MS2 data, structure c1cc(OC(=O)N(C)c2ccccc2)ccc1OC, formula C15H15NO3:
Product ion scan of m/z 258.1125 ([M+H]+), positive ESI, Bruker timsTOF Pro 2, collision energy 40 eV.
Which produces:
m/z, 相対強度 (%), 帰属
77.0389, 36, C6H5+
79.0545, 9, C6H7+
93.0340, 4, C6H5O+
106.0660, 100, C7H8N+
119.0374, 4, C7H5NO+
134.0610, 27, C8H8NO+
CCS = 158.1
